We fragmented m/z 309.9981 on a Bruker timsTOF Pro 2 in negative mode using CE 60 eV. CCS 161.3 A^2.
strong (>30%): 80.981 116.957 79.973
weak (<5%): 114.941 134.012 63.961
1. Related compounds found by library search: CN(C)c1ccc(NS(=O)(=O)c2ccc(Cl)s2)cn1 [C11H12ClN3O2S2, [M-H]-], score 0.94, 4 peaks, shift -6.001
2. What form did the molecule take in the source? [M-H]-
3. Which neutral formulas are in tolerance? C10H14ClNO4S2 (+0.3 ppm), C10H7FN5O2PS (+3.7 ppm), C12H6FNO8 (-7.6 ppm), C8H3ClFN9O2 (-9.2 ppm), C10H15Cl2N3S2 (-9.9 ppm); 71 CHNOPSFCl formulas within 10 ppm
4. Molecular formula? C10H14ClNO4S2
5. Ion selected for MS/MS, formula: C10H13ClNO4S2-
6. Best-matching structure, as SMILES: COC(=O)C(NS(=O)(=O)c1ccc(Cl)s1)C(C)C
